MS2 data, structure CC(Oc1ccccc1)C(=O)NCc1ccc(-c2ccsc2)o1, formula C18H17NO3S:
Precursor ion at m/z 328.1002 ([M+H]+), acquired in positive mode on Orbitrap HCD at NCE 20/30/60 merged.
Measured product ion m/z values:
high (over 30%) at m/z 107.0488 [C7H7O+],163.0211 [C9H7OS+].
mid (5 to 30%) at m/z 79.0539 [C6H7+],91.0539 [C7H7+],135.0261 [C8H7S+],145.0283 [C9H5O2+],234.0589 [C12H12NO2S+],328.0974.
